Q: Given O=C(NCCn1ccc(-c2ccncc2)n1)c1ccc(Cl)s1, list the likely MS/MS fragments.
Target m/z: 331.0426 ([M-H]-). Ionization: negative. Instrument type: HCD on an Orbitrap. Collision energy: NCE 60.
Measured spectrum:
above 30% of base peak:
80.980 [C4HS-], 116.956 [C4H2ClS-], 144.056 [C8H6N3-]
below 5%:
41.998 [CNO-], 116.050
